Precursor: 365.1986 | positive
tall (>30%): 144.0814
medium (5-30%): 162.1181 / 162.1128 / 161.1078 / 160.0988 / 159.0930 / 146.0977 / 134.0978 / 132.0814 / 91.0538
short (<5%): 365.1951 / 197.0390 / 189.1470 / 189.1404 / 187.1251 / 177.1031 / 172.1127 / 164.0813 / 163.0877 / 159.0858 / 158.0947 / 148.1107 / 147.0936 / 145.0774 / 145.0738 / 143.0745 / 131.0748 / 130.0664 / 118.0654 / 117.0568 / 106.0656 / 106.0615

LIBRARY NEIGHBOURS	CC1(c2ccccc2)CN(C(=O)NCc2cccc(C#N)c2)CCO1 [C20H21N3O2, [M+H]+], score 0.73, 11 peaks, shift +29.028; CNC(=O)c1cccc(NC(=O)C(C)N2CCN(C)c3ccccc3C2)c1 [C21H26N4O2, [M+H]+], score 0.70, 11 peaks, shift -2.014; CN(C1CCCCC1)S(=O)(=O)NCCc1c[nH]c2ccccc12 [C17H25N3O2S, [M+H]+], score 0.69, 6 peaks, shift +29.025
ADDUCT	[M+H-CH3OH]+
NEUTRAL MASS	396.2161
CANDIDATE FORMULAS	C21H36Cl2F2 (+3.3 ppm), C22H28N4O3 (+3.5 ppm), C19H30ClFN6 (-7.4 ppm); 62 CHNOPSFCl formulas within 10 ppm
FORMULA	C22H28N4O3
SMILES	c12ccccc1[nH]cc2CN(CC)C(=O)C1CCOC1c1cnn(CCOC)c1
INSTRUMENT	Bruker timsTOF Pro 2
COLLISION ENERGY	40 eV
CCS	186.1
